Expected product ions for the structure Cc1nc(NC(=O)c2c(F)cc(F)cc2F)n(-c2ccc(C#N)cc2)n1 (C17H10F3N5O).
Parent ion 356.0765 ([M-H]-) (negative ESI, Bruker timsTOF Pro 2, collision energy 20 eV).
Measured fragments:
**MAJOR [over 30%]** 309.059, 295.044
**MODERATE [5 to 30%]** 336.071, 289.054
**MINOR [up to 5%]** 131.012, 282.049, 316.064
Ion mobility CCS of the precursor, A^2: 177.8
